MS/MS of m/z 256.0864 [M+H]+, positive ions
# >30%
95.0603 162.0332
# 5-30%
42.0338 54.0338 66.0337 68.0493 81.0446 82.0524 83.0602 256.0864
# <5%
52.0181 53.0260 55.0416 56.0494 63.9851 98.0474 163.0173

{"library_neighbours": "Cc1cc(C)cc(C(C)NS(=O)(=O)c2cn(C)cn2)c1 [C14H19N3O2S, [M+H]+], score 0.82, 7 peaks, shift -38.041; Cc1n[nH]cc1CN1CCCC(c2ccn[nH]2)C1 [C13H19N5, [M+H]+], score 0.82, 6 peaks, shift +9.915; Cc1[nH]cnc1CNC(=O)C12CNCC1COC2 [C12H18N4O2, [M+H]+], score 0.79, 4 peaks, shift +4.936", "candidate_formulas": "C9H13N5O2S (+0.5 ppm), C7H15FN3O4P (+2.8 ppm), C6H11F2N5O4 (+4.8 ppm); 10 CHNOPSFCl formulas within 5 ppm", "formula": "C9H13N5O2S", "fragments": "162.0332 C4H8N3O2S+; 95.0603 C5H7N2+; 83.0602 C4H7N2+; 82.0524 C4H6N2+; 81.0446 C4H5N2+", "groups": "sulfonamide, imidazole, pyrazole", "smiles": "C(NS(=O)(=O)c1cn(C)cn1)c1cn[nH]c1C", "instrument": "Orbitrap ID-X, MSn scans merged into one pseudo-MS2", "collision_energy": "stepped or merged NCE 15/20/40/60"}
